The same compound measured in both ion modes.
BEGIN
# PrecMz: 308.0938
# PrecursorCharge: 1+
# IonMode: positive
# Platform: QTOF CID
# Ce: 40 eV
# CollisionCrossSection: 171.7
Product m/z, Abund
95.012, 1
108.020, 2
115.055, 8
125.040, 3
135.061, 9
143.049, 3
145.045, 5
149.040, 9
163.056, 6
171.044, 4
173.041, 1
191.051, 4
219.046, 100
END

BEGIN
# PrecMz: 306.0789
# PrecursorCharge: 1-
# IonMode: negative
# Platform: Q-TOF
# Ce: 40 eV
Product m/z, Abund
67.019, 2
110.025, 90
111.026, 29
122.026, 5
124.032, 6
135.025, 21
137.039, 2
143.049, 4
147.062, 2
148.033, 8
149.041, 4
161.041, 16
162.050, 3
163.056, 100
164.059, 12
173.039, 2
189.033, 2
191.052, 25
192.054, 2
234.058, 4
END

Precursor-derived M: 307.0865 from 308.0938 as [M+H]+, 307.0862 from 306.0789 as [M-H]-.
MolecularFormula: C15H14FNO5. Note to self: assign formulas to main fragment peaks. from the [M+H]+ precursor, 219.046 C12H8FO3+, 191.051 C11H8FO2+, 171.044 C11H7O2+, 163.056 C10H8FO+, 145.045 C10H6F+. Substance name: 3-({5-[(4-fluorophenoxy)methyl]furan-2-yl}formamido)propanoic acid. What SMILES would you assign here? c1cc(F)ccc1OCc1ccc(C(=O)NCCC(=O)O)o1.
